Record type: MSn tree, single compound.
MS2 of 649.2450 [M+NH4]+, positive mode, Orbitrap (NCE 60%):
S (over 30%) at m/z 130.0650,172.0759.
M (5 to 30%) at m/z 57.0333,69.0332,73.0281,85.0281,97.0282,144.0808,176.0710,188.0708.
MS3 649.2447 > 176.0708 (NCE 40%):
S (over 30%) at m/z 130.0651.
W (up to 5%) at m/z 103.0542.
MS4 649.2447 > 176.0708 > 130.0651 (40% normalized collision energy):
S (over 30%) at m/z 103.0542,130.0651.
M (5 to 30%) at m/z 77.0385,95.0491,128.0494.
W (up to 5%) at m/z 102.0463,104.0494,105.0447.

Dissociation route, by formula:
C27H41N2O16+ -(C17H31NO14)-> C10H10NO2+ -(CH2O2)-> C9H8N+
- Assigned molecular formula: C27H37NO16
- Chemotaxonomic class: Organoheterocyclic compounds > Indoles and derivatives > Indolyl carboxylic acids and derivatives
- Identify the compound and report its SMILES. O=C(O)Cc1cn(C2OCC(OC3OC(CO)C(O)C(O)C3O)C(O)C2OC2OC(CO)C(O)C(O)C2O)c2ccccc12
